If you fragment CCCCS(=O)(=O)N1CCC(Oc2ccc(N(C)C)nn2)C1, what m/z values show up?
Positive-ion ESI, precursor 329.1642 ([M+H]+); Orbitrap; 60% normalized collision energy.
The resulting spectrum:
mz 70.0649 intensity 100 [C4H8N+]
mz 171.0207 intensity 86
mz 140.0818 intensity 72 [C6H10N3O+]
mz 57.0697 intensity 16 [C4H9+]
mz 125.0582 intensity 13 [C5H7N3O+]
mz 68.0492 intensity 5 [C4H6N+]
mz 97.0392 intensity 5 [C4H5N2O+]
